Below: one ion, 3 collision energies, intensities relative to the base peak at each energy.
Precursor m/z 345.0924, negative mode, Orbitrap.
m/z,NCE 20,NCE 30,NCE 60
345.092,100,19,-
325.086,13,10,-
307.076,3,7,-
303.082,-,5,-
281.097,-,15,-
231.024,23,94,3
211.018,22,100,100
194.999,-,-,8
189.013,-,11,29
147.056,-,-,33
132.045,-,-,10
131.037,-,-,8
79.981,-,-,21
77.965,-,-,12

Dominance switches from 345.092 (C14H18FN2O5S-) to 211.018 (C8H7N2O3S-) across the collision energy range.
- Which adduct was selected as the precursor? [M-H]-
- Which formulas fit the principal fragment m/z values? 325.086 C14H17N2O5S-; 281.097 C13H17N2O3S-; 231.024 C8H8FN2O3S-; 211.018 C8H7N2O3S-; 189.013 C6H6FN2O2S-; 132.045 C8H6NO-; 79.981 H2NO2S-; 77.965 NO2S-
- What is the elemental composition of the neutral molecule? C14H19FN2O5S
- What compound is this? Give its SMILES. CC(=O)Nc1cc(S(=O)(=O)NC(C)(C)CCC(=O)O)ccc1F
